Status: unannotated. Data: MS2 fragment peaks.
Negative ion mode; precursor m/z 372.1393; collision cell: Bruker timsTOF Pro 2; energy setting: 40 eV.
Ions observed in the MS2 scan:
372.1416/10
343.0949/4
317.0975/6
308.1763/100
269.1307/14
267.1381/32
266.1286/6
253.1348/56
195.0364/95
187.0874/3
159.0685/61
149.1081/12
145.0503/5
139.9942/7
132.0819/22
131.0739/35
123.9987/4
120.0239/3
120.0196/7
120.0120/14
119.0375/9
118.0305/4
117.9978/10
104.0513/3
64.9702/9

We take [M-H]-, so the intact neutral weighs 372.1393 + 1.0073 = 373.1466 Da.
Exam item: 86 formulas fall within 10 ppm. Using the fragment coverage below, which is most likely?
C12H29ClN5O2PS -0.6 ppm, 83%
C11H25ClFN7O2S +0.7 ppm, 93%
C10H25FN7O3PS +1.2 ppm, 97%
C19H23N3O3S +1.5 ppm, 99%
C18H28ClNO3S -3.4 ppm, 89%
Result: C19H23N3O3S (+1.5 ppm, RDBE 10). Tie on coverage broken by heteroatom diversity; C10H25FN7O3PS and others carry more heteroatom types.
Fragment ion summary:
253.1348 C16H17N2O-, loss of C3H5NO2S
195.0364 C9H9NO2S-, loss of C10H13N2O
159.0685 C10H9NO-, loss of C9H13N2O2S
132.0819 C9H10N-, loss of C10H12N2O3S
131.0739 C9H9N-, loss of C10H13N2O3S
Pieces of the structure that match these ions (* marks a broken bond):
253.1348 *c1ccc(C(=O)N2CCn3cccc3C2CC)cc1
195.0364 *c1ccc(S(=O)(=O)NCC=C)cc1
132.0819 *CCn1cccc1C(*)CC
Answer: 4-{1-ethyl-1H,2H,3H,4H-pyrrolo[1,2-a]pyrazine-2-carbonyl}-N-(prop-2-en-1-yl)benzene-1-sulfonamide; C19H23N3O3S; N(CC=C)S(=O)(=O)c1ccc(C(=O)N2CCn3cccc3C2CC)cc1
